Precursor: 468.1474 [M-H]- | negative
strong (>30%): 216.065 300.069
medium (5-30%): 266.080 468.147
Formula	C25H27NO6S
Smiles	COC(=O)C1=C(C)NC2=C(C(=O)CC(c3cccs3)C2)C1c1ccc(OC)c(OC)c1OC
Instrument	Orbitrap ID-X
Collision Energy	20% (normalized)
